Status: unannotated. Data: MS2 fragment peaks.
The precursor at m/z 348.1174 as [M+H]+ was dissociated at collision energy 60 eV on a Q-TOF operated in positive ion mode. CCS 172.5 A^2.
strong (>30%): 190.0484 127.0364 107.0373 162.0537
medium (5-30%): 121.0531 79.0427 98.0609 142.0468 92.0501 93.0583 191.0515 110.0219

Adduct [M+H]+ -> M = 348.1174 - 1.0073 = 347.1101 Da
Taking C14H16F3N3O4 from the 79 candidates at 10 ppm (+2.4 ppm error, RDBE 7).
Annotated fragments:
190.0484 C8H7F3NO+, loss of C6H10N2O3
162.0537 C7H7F3N+, loss of C7H10N2O4
142.0468 C7H6F2N+, loss of C7H11FN2O4
98.0609 C5H8NO+, loss of C9H9F3N2O3
Pieces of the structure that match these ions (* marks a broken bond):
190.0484 *Cc1cccc(OCC(F)(F)F)n1
Match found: C14H16F3N3O4 / O=C(O)C1CCN(C(=O)NCc2cccc(OCC(F)(F)F)n2)C1
